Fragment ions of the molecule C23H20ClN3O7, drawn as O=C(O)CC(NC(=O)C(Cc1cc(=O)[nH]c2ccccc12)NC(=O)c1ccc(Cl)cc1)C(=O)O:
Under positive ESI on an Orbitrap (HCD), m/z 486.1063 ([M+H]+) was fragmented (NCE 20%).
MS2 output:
strong (>30%): 353.068 [C19H14ClN2O3+]
medium (5-30%): 138.995 [C7H4ClO+] 170.060 [C11H8NO+] 198.055 [C12H8NO2+] 325.073 [C18H14ClN2O2+] 330.108 [C16H16N3O5+] 331.092 [C16H15N2O6+] 486.105 [C23H21ClN3O7+]
weak (<5%): 313.082 [C16H13N2O5+] 468.095 [C23H19ClN3O6+]
